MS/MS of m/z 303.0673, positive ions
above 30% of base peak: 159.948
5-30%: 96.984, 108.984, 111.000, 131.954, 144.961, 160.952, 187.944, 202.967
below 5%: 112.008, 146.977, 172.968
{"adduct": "[M+H]+", "formula": "C13H16Cl2N2O2", "fragments": "202.967 C8H5Cl2O2+; 187.944 C7H2Cl2O2+; 159.948 C6H2Cl2O+; 144.961 C6H3Cl2+; 131.954 C5H2Cl2+", "smiles": "COc1cc(Cl)c(Cl)cc1C(=O)N1CCCC(N)C1", "instrument": "Bruker timsTOF Pro 2", "collision_energy": "60 eV"}
